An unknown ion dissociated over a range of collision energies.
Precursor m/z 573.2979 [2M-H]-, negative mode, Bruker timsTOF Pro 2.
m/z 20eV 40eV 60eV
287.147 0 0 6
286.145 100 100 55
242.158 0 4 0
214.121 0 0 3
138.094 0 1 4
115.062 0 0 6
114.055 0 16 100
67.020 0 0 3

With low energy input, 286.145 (C17H20NO3-) is the prominent product ion; with high energy input, 114.055 (C5H8NO2-) is.
Formula	C17H21NO3
Smiles	O=C(CC1CC(c2ccccc2)C1)NC1CC(C(=O)O)C1
